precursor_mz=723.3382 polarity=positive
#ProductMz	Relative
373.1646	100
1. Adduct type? [2M+Na]+
2. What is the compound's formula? C20H22N4O2
3. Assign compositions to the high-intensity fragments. 373.1646 C20H22N4NaO2+
4. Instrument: Bruker timsTOF Pro 2
5. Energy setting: 60 eV
6. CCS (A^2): 261.5
